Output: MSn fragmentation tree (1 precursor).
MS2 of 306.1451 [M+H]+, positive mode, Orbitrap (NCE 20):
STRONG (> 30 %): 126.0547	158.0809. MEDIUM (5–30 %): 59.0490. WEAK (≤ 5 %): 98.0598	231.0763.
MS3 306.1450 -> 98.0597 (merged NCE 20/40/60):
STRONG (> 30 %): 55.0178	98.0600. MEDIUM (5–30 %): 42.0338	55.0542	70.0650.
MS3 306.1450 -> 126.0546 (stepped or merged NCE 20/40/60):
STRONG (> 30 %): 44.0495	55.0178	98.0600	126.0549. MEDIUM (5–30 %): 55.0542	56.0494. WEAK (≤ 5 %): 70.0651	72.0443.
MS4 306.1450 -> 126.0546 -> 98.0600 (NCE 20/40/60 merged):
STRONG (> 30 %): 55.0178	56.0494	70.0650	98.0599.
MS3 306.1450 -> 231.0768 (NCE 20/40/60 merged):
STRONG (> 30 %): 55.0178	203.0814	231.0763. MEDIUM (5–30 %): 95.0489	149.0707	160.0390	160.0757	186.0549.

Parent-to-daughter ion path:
C15H20N3O4+ -(C10H12N2O3)-> C5H8NO+
C15H20N3O4+ -(C3H9NO)-> C12H11N2O3+
Formula: C15H19N3O4
Smiles: COCCNC(=O)CCc1nc(-c2ccc(OC)cc2)no1
